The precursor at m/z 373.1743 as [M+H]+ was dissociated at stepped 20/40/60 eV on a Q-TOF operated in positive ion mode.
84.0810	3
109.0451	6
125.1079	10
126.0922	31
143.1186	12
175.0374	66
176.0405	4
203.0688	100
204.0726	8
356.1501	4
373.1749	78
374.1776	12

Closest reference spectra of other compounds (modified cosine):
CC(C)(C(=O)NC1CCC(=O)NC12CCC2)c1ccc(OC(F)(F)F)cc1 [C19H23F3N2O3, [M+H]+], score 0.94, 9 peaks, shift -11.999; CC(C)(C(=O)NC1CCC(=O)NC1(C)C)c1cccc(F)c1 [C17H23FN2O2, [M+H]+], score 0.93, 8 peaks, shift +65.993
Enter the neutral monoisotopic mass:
372.1661
Molecular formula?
C18H23F3N2O3
What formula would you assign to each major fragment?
203.0688 C10H10F3O+, 143.1186 C7H15N2O+, 126.0922 C7H12NO+
Structure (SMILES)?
CC(C)(C(=O)NC1CCC(=O)NC1(C)C)c1ccc(OC(F)(F)F)cc1
